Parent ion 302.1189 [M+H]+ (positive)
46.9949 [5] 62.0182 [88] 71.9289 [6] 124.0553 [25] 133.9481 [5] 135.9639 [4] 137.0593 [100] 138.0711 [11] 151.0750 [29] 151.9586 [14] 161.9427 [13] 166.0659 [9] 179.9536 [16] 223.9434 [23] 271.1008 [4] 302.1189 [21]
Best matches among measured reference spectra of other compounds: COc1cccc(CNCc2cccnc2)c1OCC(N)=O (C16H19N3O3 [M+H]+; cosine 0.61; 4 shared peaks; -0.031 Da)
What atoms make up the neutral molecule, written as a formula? C17H16FNO3
MS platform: Orbitrap ID-X
Energy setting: 30% (normalized)
